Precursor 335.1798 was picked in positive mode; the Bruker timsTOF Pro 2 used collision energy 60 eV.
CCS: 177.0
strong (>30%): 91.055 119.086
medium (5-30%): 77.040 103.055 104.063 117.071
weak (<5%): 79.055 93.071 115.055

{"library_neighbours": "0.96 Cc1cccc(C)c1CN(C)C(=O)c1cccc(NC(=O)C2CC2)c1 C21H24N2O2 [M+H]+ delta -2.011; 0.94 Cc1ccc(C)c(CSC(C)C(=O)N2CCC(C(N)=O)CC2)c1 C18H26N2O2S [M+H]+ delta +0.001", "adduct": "[M+H]+", "neutral_mass": "334.1715", "formula": "C18H26N2O2S", "fragments": "119.086 C9H11+, 117.071 C9H9+, 104.063 C8H8+, 103.055 C8H7+, 93.071 C7H9+, 91.055 C7H7+, 77.040 C6H5+", "diagnostic_ions": "91.055 = benzyl/tropylium, 77.040 = phenyl", "groups": "amide; thioether; benzene ring; piperidine", "smiles": "CC(=O)N1CCC(NC(=O)CSCc2cc(C)cc(C)c2)CC1"}
